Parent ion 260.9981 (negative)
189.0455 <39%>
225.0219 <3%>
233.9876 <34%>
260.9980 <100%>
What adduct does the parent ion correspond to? [M-H]-
Determine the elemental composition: C13H8Cl2N2
Which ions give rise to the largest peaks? 233.9876 C12H6Cl2N-, 189.0455 C13H5N2-
How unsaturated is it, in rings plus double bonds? 10
Does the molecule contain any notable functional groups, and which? nitrile, benzene ring, aryl chloride
Resolved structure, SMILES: N#CC(=Cc1ccc[nH]1)c1ccc(Cl)c(Cl)c1
Which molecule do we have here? ANI-7
Instrument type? Orbitrap ID-X, MSn scans merged into one pseudo-MS2
Collision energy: NCE 20/40/45/60 merged
